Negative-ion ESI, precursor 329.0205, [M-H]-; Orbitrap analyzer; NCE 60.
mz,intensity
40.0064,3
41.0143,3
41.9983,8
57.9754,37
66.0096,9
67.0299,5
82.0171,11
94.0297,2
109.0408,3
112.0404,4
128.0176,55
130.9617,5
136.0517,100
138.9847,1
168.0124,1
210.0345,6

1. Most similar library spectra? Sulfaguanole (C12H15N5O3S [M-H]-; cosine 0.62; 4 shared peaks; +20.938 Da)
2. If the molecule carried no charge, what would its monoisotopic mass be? 330.0279
3. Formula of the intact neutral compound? C11H14N4O2S3
4. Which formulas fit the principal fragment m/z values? 128.0176 C5H6NOS-; 57.9754 CNS-; 41.9983 CNO-
5. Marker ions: 41.9983 = cyanate
6. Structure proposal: CCSc1nnc(NC(=O)CSc2nc(C)c(C)o2)s1
7. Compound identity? 2-[(4,5-dimethyl-1,3-oxazol-2-yl)sulfanyl]-N-[5-(ethylsulfanyl)-1,3,4-thiadiazol-2-yl]acetamide
